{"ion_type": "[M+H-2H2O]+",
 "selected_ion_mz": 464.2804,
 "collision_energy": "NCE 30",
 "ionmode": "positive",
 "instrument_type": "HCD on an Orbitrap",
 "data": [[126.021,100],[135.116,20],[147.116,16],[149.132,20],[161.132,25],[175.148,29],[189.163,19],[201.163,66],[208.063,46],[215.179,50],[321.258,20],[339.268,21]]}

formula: C26H45NO6S
fragments: 215.179 C16H23+; 201.163 C15H21+; 126.021 C2H8NO3S+
rdbe: 5
class: Steroids and steroid derivatives / Bile acids, alcohols and derivatives
np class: Terpenoids / Steroids / Cholane steroids
smiles: CC(CCC(=O)NCCS(=O)(=O)O)C1CCC2C3C(O)CC4CC(O)CCC4(C)C3CCC12C
main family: Hominidae
